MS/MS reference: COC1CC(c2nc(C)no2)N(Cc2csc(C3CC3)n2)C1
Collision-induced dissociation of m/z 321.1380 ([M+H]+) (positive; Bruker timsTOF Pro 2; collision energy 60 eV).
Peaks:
70.9953 100
138.0381 93 C7H8NS+
68.0499 17 C4H6N+
140.0336 7
137.0300 4 C7H7NS+
CCS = 172.5
